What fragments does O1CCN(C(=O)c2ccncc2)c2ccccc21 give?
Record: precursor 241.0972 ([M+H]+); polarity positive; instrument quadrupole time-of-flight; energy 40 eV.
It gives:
185.072:2 183.092:13 135.069:12 134.061:4 120.045:8 106.066:3 106.030:5 79.042:100 78.034:8
CCS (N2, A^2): 155.1
